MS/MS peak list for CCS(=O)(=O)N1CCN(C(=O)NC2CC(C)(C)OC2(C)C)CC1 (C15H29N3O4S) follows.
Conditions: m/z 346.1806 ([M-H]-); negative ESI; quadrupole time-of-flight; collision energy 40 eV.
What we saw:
SMALL, below 5% | 63.962	79.981	93.995	148.032
MEDIUM, 5-30% | 108.013
LARGE, above 30% of base peak | 85.078	149.039	177.070
